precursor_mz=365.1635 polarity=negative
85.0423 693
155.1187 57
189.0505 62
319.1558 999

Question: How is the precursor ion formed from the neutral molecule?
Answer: [M+HCOO]-
Question: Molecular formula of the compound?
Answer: C16H21FN4O2
Question: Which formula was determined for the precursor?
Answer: C17H22FN4O4-
Question: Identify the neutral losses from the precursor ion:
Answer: CH2O2 (formic acid from the adduct) to 319.1558
Question: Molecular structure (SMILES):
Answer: N(C(=O)NC(C)C(C)C)C(C)c1nc(-c2ccc(F)cc2)no1
Question: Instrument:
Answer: Bruker timsTOF Pro 2
Question: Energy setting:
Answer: 20/40 eV combined
Question: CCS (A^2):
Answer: 192.9
